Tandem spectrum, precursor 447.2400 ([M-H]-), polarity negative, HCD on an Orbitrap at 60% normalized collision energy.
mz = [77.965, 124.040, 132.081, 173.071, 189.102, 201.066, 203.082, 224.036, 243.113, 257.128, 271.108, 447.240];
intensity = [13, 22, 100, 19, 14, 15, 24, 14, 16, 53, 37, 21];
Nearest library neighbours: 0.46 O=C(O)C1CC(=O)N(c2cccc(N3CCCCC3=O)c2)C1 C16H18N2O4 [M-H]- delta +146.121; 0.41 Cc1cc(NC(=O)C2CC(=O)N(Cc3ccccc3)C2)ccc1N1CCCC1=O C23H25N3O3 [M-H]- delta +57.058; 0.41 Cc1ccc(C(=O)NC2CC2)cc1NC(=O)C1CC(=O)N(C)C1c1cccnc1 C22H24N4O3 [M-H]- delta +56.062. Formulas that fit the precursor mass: C26H32N4O3 (-0.4 ppm), C17H38ClFN4O6 (+2.0 ppm), C13H37ClN10O3S (+3.0 ppm); 56 CHNOPSFCl formulas within 5 ppm. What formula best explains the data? C26H32N4O3. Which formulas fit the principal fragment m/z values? 271.108 C15H15N2O3-, 257.128 C15H17N2O2-, 243.113 C14H15N2O2-, 203.082 C11H11N2O2-, 201.066 C11H9N2O2-, 173.071 C10H9N2O-, 132.081 C9H10N-, 124.040 C6H6NO2-. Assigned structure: Cc1cccc(N2CCN(C(=O)C3CC(=O)N(c4cccc(NC(=O)C(C)C)c4)C3)CC2)c1. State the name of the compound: 2-METHYL-N-(3-{4-[4-(3-METHYLPHENYL)PIPERAZINE-1-CARBONYL]-2-OXOPYRROLIDIN-1-YL}PHENYL)PROPANAMIDE.
